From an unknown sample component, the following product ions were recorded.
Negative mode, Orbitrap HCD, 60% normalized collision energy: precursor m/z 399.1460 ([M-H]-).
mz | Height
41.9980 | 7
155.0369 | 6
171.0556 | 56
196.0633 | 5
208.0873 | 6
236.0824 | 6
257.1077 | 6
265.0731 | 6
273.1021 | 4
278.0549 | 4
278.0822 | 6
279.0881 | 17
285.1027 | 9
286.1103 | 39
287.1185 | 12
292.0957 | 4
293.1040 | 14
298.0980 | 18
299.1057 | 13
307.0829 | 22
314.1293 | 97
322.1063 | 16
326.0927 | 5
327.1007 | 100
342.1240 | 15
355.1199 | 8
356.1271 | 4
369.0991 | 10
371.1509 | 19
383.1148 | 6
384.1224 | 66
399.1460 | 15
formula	C23H20N4O3
smiles	CN1C(=O)C(c2c(-c3ccccc3)[nH]c3c2c(=O)n(C)c(=O)n3C)c2ccccc21
